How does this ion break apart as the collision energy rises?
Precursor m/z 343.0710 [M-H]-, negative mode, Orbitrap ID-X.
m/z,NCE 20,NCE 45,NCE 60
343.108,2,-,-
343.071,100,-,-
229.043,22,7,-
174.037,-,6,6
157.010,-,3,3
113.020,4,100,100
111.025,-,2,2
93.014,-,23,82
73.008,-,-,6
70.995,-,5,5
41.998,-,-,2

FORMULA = C18H14F2N2OS
SMILES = Cc1csc(-c2ccc(CNC(=O)c3cc(F)cc(F)c3)cc2)n1
NAME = 3,5-DIFLUORO-N-{[4-(4-METHYL-1,3-THIAZOL-2-YL)PHENYL]METHYL}BENZAMIDE
